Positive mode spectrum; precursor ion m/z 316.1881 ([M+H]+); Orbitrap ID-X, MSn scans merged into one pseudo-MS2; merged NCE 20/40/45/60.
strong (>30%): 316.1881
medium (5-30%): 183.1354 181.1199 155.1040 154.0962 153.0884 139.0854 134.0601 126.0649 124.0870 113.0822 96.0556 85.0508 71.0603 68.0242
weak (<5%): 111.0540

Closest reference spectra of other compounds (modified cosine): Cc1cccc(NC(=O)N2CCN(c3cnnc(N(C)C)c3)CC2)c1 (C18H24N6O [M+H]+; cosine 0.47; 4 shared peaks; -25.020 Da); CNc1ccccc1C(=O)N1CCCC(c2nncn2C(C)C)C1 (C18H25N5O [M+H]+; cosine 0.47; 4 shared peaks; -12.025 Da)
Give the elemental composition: C15H21N7O
What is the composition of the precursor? C15H22N7O+
MS2 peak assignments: 183.1354 C7H15N6+, 181.1199 C7H13N6+, 154.0962 C5H10N6+, 153.0884 C5H9N6+, 134.0601 C8H8NO+
Structure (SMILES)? C(=NNc1nc(NCC)nc(NCC)n1)c1ccc(OC)cc1
